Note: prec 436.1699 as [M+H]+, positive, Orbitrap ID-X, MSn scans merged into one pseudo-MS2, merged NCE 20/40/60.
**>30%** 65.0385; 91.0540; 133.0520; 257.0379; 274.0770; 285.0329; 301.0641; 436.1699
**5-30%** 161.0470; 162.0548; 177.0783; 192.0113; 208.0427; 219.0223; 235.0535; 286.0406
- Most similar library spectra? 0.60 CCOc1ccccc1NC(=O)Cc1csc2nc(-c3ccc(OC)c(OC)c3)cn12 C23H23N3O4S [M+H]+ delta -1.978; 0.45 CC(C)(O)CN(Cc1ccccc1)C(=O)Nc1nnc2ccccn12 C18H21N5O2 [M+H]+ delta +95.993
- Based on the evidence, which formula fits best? C24H25N3O3S
- Formula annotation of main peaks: 301.0641 C15H13N2O3S+, 285.0329 C14H9N2O3S+, 274.0770 C14H14N2O2S+, 257.0379 C13H9N2O2S+, 133.0520 C8H7NO+, 91.0540 C7H7+
- What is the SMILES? C(C)N(Cc1ccccc1)C(=O)Cc1csc2nc(-c3ccc(OC)c(OC)c3)cn12
